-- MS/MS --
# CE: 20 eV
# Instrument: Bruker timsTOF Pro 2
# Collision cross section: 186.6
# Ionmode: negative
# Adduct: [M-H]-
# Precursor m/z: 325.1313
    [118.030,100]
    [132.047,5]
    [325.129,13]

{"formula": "C17H18N4O3", "precursor_ion": "C17H17N4O3-", "smiles": "c1ccc(OCC(=O)NC2CCOC2c2ccnn2C)c(C#N)c1"}
